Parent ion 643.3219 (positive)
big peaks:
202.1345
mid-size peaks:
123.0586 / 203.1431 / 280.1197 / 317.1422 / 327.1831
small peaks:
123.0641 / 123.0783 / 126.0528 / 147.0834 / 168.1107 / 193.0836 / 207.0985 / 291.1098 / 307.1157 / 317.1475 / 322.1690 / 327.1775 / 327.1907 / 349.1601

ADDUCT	[2M+H]+
FORMULA	C17H23NO5
FRAGMENTS	280.1197 C14H18NO5+
SMILES	CC(C)Oc1ccccc1CC(=O)N1CCC(O)(C(=O)O)CC1
INSTRUMENT	Bruker timsTOF Pro 2
COLLISION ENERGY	40 eV
CCS	247.7
